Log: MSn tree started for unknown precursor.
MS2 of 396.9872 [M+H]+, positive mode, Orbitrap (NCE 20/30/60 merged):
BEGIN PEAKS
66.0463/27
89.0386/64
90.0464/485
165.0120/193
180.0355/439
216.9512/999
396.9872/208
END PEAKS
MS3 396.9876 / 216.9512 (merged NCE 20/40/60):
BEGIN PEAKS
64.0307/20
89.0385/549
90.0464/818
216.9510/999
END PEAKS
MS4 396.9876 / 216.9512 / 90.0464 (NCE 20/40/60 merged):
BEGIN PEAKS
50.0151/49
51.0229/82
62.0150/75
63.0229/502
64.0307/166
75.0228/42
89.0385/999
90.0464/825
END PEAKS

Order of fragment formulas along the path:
C15H14IN2OS+, minus C8H8N2OS gives C7H6I+, minus I gives C7H6+
FORMULA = C15H13IN2OS
SMILES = COc1ccc2nc(SCc3cccc(I)c3)[nH]c2c1
NAME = 2-{[(3-IODOPHENYL)METHYL]SULFANYL}-5-METHOXY-1H-1,3-BENZODIAZOLE
